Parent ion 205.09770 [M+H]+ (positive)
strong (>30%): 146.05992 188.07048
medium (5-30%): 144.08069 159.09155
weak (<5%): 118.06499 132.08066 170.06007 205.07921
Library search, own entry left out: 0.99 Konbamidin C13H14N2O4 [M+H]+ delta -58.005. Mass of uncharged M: 204.0899. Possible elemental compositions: C11H12N2O2 (+2.7 ppm), C8H13FN2O3 (-2.9 ppm). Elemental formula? C11H12N2O2. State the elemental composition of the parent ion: C11H13N2O2+. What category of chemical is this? Indoles and derivatives / Indolyl carboxylic acids and derivatives. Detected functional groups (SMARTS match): carboxylic acid, primary amine, benzene ring, indole. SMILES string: NC(Cc1c[nH]c2ccccc12)C(=O)O. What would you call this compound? L-tryptophan. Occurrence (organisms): Atractylodes lancea, Solanum lycopersicum, Caenorhabditis elegans and others. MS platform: Orbitrap ID-X. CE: 20% (normalized).
